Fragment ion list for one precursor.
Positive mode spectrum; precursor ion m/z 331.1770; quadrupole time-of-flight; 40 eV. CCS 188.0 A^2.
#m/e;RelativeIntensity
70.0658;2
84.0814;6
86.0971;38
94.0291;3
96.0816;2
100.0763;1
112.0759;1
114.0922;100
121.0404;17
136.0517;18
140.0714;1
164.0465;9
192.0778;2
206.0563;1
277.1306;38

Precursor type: [M+H]+
Neutral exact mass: 330.1692
Parent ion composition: C17H23N4O3+
Top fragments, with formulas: 277.1306 C13H17N4O3+, 136.0517 C6H6N3O+, 121.0404 C6H5N2O+, 114.0922 C6H12NO+, 86.0971 C5H12N+
Fragment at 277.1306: C13H17N4O3+
Loss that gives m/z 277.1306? C4H6
State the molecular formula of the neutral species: C17H22N4O3
What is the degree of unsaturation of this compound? 9
Functional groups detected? tertiary amine; pyridine; morpholine
Inferred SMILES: CC1CN(C)CC(c2nc(-c3cc(OC4CCC4)ccn3)no2)O1
